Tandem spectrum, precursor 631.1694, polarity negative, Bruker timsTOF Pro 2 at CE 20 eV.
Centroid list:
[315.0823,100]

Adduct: [2M-H]-
Formula: C16H16N2O3S
